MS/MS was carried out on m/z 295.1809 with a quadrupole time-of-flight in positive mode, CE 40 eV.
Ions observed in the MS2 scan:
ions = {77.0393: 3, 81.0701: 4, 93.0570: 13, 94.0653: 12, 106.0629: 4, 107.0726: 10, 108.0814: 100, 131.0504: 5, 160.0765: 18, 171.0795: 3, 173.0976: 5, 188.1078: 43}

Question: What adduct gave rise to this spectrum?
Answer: [M+H]+
Question: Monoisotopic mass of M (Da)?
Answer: 294.1732
Question: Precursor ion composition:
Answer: C19H23N2O+
Question: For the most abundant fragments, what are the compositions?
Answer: 188.1078 C12H14NO+; 160.0765 C10H10NO+; 108.0814 C7H10N+
Question: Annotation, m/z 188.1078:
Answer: C12H14NO+
Question: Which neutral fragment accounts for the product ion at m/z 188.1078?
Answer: C7H9N
Question: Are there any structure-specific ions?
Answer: 77.0393 = phenyl
Question: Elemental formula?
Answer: C19H22N2O
Question: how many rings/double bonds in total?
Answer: 10
Question: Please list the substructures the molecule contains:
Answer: secondary amine, benzene ring, pyridine
Question: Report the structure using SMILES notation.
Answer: Cc1cncc(CNC2CC3(CCC3)Oc3ccccc32)c1
